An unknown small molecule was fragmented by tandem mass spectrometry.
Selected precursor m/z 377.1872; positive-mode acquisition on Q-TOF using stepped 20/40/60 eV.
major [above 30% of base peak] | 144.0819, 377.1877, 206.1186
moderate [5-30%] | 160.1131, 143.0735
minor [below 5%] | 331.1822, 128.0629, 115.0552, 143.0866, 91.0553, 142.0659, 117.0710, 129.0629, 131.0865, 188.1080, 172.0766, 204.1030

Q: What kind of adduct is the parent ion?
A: [M+H]+
Q: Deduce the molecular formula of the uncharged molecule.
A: C23H24N2O3
Q: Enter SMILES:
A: Cc1ccc2c(CC(=O)N3CCC(C(=O)O)(c4ccccc4)CC3)c[nH]c2c1
